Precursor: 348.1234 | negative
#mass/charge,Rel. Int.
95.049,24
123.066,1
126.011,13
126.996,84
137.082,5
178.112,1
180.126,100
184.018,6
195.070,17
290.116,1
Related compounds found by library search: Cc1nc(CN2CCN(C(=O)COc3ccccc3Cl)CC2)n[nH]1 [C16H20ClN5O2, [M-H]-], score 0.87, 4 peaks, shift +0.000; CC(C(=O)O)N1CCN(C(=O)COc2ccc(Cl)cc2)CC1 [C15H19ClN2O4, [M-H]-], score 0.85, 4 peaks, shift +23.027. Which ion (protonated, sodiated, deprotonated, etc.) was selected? [M-H]-. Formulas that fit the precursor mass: C16H20ClN5O2 (+0.4 ppm), C9H16F5N7O2 (+6.1 ppm), C15H25FNO3PS (+8.6 ppm); 69 CHNOPSFCl formulas within 10 ppm. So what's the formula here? C16H20ClN5O2. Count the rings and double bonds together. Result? 9. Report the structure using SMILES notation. Cc1nc(CN2CCN(C(=O)COc3ccc(Cl)cc3)CC2)n[nH]1. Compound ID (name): 2-(4-chlorophenoxy)-1-{4-[(5-methyl-1H-1,2,4-triazol-3-yl)methyl]piperazin-1-yl}ethan-1-one. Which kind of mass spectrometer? Bruker timsTOF Pro 2. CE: 40 eV. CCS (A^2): 182.6.
